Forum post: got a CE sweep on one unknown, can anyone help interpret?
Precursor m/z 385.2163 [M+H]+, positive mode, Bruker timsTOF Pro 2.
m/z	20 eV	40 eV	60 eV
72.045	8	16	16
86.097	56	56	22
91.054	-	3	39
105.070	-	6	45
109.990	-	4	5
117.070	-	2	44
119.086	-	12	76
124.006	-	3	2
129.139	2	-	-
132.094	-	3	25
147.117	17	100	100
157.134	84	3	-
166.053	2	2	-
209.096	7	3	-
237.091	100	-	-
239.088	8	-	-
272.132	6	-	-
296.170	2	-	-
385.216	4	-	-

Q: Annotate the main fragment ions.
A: 157.134 C8H17N2O+, 147.117 C11H15+, 132.094 C10H12+, 86.097 C5H12N+, 72.045 C3H6NO+
Q: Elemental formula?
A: C19H32N2O4S
Q: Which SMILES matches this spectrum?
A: Cc1c(C)c(C)c(S(=O)(=O)NC(CC(C)C)C(=O)NCCO)c(C)c1C
